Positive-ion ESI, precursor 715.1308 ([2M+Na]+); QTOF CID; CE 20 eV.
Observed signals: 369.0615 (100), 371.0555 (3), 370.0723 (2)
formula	C13H13F3N4O2S
precursor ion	C26H26F6N8NaO4S2+
